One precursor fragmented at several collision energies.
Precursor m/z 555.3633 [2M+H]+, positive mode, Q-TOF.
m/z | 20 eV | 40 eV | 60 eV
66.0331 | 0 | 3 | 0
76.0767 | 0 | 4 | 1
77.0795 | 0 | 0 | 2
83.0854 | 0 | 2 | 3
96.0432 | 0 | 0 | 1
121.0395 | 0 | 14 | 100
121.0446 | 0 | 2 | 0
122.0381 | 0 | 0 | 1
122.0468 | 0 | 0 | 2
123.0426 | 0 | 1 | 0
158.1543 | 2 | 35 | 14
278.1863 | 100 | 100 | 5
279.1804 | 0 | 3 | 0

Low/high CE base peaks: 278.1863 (C15H24N3O2+) / 121.0395 (C6H5N2O+).
FRAGMENTS	278.1863 C15H24N3O2+, 158.1543 C9H20NO+, 121.0395 C6H5N2O+
FORMULA	C15H23N3O2
NAME	3-(2-methoxyethyl)-3-(2-methylcyclopentyl)-1-(pyridin-3-yl)urea
SMILES	C(=O)(Nc1cccnc1)N(CCOC)C1CCCC1C
